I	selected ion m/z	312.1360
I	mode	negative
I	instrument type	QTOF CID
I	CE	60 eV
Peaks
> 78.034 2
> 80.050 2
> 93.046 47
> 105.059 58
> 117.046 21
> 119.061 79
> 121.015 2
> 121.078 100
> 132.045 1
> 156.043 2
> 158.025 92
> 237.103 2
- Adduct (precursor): [M-H]-
- How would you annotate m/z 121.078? C7H9N2-
- Determine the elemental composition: C17H19N3O3
- Degree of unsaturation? 10
- Connectivity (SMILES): COC(=O)Cc1cccc(NC(=O)c2[nH]nc3c2CCCC3)c1
